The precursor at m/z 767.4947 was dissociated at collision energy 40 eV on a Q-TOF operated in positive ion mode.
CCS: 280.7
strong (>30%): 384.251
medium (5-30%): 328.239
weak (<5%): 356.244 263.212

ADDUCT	[2M+H]+
FORMULA	C20H29N7O
FRAGMENTS	384.251 C20H30N7O+
GROUPS	amide, pyrrolidine
SMILES	CC(C)(C(=O)NCC12CCCC1CN(c1ccc3nnnn3n1)C2)C1CCC1
